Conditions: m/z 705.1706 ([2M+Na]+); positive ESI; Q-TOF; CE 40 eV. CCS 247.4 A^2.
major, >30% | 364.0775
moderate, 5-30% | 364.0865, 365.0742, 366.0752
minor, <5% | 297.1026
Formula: C16H17F2NO3S
